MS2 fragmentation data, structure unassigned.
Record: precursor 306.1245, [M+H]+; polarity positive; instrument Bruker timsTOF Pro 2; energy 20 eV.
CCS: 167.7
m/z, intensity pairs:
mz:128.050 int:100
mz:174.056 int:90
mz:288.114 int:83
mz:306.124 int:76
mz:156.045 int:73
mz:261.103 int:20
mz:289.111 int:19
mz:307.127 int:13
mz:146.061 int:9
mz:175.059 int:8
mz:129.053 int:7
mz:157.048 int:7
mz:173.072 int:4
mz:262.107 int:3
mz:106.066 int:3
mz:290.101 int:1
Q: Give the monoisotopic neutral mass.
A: 305.1164
Q: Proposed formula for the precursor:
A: C18H16N3O2+
Q: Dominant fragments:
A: 288.114 C18H14N3O+; 156.045 C10H6NO+; 128.050 C9H6N+
Q: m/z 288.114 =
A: C18H14N3O+
Q: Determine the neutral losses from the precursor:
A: H2O (water) to 288.114
Q: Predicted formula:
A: C18H15N3O2
Q: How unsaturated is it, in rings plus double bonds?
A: 13
Q: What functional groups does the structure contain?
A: amide; benzene ring; pyridine
Q: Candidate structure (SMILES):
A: NC(=O)Cc1ccc(NC(=O)c2nccc3ccccc23)cc1
